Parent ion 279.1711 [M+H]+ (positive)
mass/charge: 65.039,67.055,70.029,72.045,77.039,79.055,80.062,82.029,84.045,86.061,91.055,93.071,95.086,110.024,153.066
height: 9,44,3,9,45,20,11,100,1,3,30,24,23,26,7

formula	C15H22N2O3
fragments	110.024 C5H4NO2+, 95.086 C7H11+, 93.071 C7H9+, 91.055 C7H7+, 82.029 C4H4NO+, 80.062 C6H8+, 79.055 C6H7+, 67.055 C5H7+
smiles	COCCN(CC1CC=CCC1)C(=O)c1cc(C)no1
name	N-[(cyclohex-3-en-1-yl)methyl]-N-(2-methoxyethyl)-3-methyl-1,2-oxazole-5-carboxamide
instrument	Bruker timsTOF Pro 2
collision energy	60 eV
ccs	166.0
